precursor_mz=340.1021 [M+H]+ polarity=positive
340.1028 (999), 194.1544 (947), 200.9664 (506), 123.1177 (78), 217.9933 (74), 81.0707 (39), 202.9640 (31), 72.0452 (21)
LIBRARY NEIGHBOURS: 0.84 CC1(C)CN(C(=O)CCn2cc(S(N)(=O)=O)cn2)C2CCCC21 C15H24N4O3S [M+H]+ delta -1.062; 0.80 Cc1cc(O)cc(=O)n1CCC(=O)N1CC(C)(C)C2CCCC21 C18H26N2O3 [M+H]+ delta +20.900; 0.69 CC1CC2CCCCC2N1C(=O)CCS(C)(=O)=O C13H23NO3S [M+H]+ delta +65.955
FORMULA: C15H22BrN3O
PRECURSOR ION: C15H23BrN3O+
FRAGMENTS: 217.9933 C6H9BrN3O+, 200.9664 C6H6BrN2O+, 194.1544 C12H20NO+, 123.1177 C9H15+, 81.0707 C6H9+
SMILES: CC(NC(=O)CCn1cc(Br)cn1)C1CC2CCC1C2
INSTRUMENT: Bruker timsTOF Pro 2
COLLISION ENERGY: 20 eV
CCS: 178.5
